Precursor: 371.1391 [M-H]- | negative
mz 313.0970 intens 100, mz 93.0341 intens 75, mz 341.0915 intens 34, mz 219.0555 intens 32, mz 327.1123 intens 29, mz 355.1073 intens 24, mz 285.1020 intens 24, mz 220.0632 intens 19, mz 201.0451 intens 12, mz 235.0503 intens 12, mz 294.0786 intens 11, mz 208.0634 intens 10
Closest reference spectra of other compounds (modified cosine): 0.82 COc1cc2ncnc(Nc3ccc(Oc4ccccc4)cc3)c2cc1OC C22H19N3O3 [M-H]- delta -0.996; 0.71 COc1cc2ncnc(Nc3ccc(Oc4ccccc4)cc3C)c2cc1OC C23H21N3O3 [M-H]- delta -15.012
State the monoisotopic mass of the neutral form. 372.1474
Candidate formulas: C13H18F2N8O3 (-1.7 ppm), C23H20N2O3 (-2.7 ppm), C15H27ClF2N2O2S (+3.7 ppm), C14H27F2N2O3PS (+4.2 ppm), C16H26ClN4O2P (-4.9 ppm); 49 CHNOPSFCl formulas within 5 ppm
Candidate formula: C23H20N2O3
Give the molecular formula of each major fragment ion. 341.0915 C21H13N2O3-, 313.0970 C20H13N2O2-, 93.0341 C6H5O-
Name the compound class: Benzene and substituted derivatives / Diphenylethers
Molecular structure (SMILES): c1ccc(Oc2ccccc2)cc1Nc1ccnc2cc(OC)c(OC)cc12
Instrument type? Orbitrap ID-X
Energy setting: NCE 60
